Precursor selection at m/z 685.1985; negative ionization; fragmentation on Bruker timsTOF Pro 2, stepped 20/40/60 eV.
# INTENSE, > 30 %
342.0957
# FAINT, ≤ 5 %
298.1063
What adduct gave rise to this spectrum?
[2M-H]-
Identify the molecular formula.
C16H16F3NO4
Translate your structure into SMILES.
O=C(O)C1CN(C(=O)C2(c3cccc(C(F)(F)F)c3)CC2)CCO1
